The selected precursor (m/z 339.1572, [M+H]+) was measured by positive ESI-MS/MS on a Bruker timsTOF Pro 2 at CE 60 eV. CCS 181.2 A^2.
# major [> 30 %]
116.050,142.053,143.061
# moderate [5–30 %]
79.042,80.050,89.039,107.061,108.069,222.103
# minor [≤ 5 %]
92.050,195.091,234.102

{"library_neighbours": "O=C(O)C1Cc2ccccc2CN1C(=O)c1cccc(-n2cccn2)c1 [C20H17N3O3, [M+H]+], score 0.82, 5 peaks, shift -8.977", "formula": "C17H18N6O2", "precursor_ion": "C17H19N6O2+", "fragments": "143.061 C9H7N2+, 142.053 C9H6N2+, 108.069 C6H8N2+, 107.061 C6H7N2+, 80.050 C5H6N+", "smiles": "C1C(c2c[nH]nn2)C(OC)CN1C(=O)c1cc(-n2cccc2)ccn1", "name": "2-[(3S,4S)-3-methoxy-4-(1H-1,2,3-triazol-4-yl)pyrrolidine-1-carbonyl]-4-(1H-pyrrol-1-yl)pyridine"}
